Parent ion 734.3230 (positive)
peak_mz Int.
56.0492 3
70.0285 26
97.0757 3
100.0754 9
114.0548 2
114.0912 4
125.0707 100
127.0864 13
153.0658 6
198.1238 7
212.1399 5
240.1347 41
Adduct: [M+H]+
Formula: C40H49Cl2N5O4
Diagnostic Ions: 100.0754 = methylene-morpholinium
Class: Phenylpropanoids and polyketides / Stilbenes
Groups: amide; tertiary amine; urea; benzene ring; piperazine; morpholine; aryl chloride
Smiles: CCOc1cc(C(C)(C)C)ccc1C1=NC(C)(c2ccc(Cl)cc2)C(C)(c2ccc(Cl)cc2)N1C(=O)N1CCN(CC(=O)N2CCOCC2)CC1
Instrument: Orbitrap ID-X
Collision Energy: merged NCE 20/45/60
